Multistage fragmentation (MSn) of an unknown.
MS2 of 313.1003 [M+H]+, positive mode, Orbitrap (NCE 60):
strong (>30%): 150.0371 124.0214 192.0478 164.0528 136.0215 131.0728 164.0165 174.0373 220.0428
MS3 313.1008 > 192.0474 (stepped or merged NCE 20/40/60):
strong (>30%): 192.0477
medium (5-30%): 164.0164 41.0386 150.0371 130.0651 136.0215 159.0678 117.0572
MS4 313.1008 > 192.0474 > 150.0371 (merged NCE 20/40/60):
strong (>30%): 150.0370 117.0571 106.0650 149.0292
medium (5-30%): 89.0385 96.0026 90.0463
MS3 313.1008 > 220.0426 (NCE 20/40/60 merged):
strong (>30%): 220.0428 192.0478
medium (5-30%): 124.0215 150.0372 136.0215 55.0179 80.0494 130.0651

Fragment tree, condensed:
C17H17N2O2S+ -(C7H7NO)-> C10H10NOS+ -(C2H2O)-> C8H8NS+
C17H17N2O2S+ -(C6H7N)-> C11H10NO2S+
Question: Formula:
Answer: C17H16N2O2S
Question: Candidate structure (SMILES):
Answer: O=C(CC1CSc2ccccc2NC1=O)Nc1ccccc1
